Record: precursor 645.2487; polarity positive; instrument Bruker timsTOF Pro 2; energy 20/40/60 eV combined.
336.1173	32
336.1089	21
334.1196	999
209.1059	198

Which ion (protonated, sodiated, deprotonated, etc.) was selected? [2M+Na]+
MolecularFormula: C14H21N3O3S
Main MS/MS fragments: 334.1196 C14H21N3NaO3S+
